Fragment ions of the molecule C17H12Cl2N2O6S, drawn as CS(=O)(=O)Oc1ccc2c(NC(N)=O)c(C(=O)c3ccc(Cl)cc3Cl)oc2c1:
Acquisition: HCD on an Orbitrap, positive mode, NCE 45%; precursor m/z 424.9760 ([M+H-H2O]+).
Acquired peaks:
317.996 37
345.992 100
346.999 15
